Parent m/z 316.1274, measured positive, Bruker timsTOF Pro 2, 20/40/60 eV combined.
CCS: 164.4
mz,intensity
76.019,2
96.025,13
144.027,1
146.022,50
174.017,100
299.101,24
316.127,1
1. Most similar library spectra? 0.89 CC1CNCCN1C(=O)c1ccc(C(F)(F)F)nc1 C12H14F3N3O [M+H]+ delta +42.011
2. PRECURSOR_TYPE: [M+H]+
3. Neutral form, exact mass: 315.1195
4. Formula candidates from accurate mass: C16H20ClF2NO (-0.1 ppm), C14H16F3N3O2 (+2.1 ppm), C12H27ClNO2PS (+4.0 ppm), C7H13F4N9O (+7.0 ppm), C13H18FN3O5 (-9.3 ppm); 44 CHNOPSFCl formulas within 10 ppm
5. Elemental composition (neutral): C14H16F3N3O2
6. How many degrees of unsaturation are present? 7
7. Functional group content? amide; pyridine; trifluoromethyl
8. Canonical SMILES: NC(=O)C1CCCC(NC(=O)c2cccnc2C(F)(F)F)C1
